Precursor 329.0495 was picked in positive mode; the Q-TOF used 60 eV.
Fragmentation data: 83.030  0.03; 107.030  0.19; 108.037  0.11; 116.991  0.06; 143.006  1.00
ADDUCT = [M+H]+
NEUTRAL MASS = 328.0415
PRECURSOR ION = C17H11ClFN2O2+
FRAGMENTS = 143.006 C7H5ClF+, 108.037 C7H5F+, 107.030 C7H4F+
FORMULA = C17H10ClFN2O2
RDBE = 13
GROUPS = benzene ring; furan; pyrimidine; aryl fluoride; aryl chloride
SMILES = O=c1c2oc3ccccc3c2ncn1Cc1ccc(F)cc1Cl
